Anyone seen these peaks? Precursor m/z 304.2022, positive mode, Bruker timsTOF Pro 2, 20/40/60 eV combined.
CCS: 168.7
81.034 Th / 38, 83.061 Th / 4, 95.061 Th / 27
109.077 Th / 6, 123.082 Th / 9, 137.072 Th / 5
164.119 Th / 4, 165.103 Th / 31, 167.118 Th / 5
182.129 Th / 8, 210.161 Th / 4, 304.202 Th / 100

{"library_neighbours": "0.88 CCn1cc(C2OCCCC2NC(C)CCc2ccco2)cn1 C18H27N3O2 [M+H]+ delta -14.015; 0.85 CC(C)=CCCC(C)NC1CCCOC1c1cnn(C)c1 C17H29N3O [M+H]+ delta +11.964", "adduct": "[M+H]+", "neutral_mass": "303.1947", "formula": "C17H25N3O2", "smiles": "c1ccc(CCC(C)NC2CCCOC2c2cnn(C)c2)o1"}
